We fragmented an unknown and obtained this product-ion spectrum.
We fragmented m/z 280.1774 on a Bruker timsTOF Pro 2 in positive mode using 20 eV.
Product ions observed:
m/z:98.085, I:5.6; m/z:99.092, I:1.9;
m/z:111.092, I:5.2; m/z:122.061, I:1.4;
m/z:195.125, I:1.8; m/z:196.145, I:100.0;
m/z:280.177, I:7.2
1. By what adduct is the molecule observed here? [M+H]+
2. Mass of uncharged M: 279.1695
3. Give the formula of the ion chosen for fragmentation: C13H22N5O2+
4. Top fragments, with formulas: 196.145 C10H18N3O+, 111.092 C6H11N2+, 98.085 C5H10N2+
5. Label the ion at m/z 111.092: C6H11N2+
6. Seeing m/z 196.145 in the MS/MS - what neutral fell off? C3H4N2O
7. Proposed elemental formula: C13H21N5O2
8. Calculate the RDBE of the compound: 6
9. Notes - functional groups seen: amide, tertiary amine, piperazine
10. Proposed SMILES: C=CCNC(=O)CN1CCN(Cc2nnc(C)o2)CC1
